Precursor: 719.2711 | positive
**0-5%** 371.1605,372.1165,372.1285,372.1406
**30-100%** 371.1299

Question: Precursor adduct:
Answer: [2M+Na]+
Question: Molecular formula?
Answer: C17H18F2N4O2
Question: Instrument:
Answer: Bruker timsTOF Pro 2
Question: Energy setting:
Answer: 20 eV
Question: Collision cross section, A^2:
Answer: 267.2
